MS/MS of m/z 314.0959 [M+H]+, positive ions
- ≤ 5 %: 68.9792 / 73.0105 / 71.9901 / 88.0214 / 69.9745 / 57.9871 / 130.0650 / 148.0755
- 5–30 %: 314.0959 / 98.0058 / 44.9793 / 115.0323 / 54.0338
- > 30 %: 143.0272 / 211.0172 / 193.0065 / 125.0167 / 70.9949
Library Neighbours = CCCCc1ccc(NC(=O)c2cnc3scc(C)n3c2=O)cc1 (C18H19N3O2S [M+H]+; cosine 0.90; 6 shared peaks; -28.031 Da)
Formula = C16H15N3O2S
Smiles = CCN(C(=O)c1cnc2scc(C)n2c1=O)c1ccccc1
Instrument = Orbitrap ID-X, MSn scans merged into one pseudo-MS2
Collision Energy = merged NCE 15/20/30/40/60
